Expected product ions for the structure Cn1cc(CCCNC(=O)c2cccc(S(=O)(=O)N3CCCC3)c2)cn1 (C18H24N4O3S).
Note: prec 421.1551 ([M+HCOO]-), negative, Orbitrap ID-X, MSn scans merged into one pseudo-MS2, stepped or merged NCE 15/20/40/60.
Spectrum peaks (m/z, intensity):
44.9977 <76>
63.9624 <50>
64.9702 <33>
134.0280 <100>
141.0017 <13>
164.0829 <7>
210.0594 <5>
375.1498 <76>
